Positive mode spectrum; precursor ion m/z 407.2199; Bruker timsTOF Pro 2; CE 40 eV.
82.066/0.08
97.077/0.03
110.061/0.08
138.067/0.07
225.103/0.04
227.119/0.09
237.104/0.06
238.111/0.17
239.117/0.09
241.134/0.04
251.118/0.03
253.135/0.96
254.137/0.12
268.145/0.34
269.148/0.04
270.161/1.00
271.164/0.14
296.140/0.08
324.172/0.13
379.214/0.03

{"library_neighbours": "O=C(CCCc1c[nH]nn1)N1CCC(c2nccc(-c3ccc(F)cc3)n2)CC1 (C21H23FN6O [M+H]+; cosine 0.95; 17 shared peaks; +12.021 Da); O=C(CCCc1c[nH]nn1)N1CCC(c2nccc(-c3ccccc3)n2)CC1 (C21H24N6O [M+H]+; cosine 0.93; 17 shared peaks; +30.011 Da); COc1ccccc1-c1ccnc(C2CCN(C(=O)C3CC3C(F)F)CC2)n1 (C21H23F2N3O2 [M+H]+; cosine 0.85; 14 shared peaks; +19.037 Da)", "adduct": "[M+H]+", "formula": "C22H26N6O2", "fragments": "324.172 C19H22N3O2+, 296.140 C17H18N3O2+, 270.161 C16H20N3O+, 268.145 C16H18N3O+, 253.135 C16H17N2O+, 239.117 C15H15N2O+, 227.119 C14H15N2O+, 82.066 C5H8N+", "smiles": "COc1ccccc1-c1ccnc(C2CCN(C(=O)CCCc3c[nH]nn3)CC2)n1"}
